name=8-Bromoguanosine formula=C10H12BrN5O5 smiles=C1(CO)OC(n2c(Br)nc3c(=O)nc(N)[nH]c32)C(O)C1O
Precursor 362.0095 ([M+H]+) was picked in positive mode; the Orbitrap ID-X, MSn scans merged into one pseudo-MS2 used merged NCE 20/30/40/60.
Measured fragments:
{"mz": [55.0290, 105.9286, 132.9395, 142.9238, 151.0488, 159.9504, 170.9188, 184.9457, 187.9453, 212.9407, 229.9673, 230.9513], "ab": [3, 11, 4, 5, 5, 3, 6, 4, 12, 39, 100, 19]}
